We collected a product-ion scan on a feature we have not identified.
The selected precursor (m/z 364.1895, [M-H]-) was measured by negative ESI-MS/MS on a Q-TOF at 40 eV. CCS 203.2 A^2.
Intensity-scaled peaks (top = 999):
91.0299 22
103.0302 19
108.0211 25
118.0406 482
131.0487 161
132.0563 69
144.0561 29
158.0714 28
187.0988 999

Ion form [M-H]-; neutral M computed as 364.1895 + 1.0073 = 365.1968.
44 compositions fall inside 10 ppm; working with C19H23N7O (+1.0 ppm; RDBE 12).
Proposed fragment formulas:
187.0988 C10H11N4-, loss of C9H11N3O
132.0563 C7H6N3-, loss of C12H16N4O
118.0406 C6H4N3-, loss of C13H18N4O
Fragmentation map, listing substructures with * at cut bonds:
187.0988 *N1CCN(c2ccc(C#N)cn2)CC1
118.0406 *N(*)c1ccc(C#N)cn1
So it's CC(C1CC1)n1cc(NC(=O)N2CCN(c3ccc(C#N)cn3)CC2)cn1, which fits C19H23N7O.
The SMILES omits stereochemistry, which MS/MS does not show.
